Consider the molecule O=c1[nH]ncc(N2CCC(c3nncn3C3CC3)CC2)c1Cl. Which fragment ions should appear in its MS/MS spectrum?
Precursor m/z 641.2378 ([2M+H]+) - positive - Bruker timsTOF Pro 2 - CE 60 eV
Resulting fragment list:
peak_mz	176.0826	212.0584	285.1457	321.1219
rel_int	100	6	79	94
Ion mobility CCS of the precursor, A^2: 231.5
